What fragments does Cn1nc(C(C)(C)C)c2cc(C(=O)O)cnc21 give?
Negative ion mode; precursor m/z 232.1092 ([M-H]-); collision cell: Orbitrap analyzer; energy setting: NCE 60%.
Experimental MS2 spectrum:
<mass>44.9977 64.0061 79.0297 188.1185</mass>
<relInt>506 572 899 999</relInt>
